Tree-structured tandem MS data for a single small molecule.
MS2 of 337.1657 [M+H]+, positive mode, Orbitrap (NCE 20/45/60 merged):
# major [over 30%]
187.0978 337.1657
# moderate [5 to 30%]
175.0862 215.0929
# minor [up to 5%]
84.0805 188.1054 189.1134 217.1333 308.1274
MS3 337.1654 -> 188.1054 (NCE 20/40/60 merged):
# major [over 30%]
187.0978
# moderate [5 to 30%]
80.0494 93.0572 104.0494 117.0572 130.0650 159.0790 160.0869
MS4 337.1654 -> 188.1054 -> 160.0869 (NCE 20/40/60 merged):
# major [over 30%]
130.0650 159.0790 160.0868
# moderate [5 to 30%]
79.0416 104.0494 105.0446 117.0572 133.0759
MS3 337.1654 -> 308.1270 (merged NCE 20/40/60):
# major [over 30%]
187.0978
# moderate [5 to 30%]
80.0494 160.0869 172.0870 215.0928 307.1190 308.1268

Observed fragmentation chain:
C19H21N4O2+ -(C9H9O2)-> C10H12N4+ -(CH2N)-> C9H10N3+
C19H21N4O2+ -(C2H5)-> C17H16N4O2+
1. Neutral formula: C19H20N4O2
2. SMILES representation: c1(OCC)ccccc1C(=O)NCc1cc(-c2ccncc2)nn1C
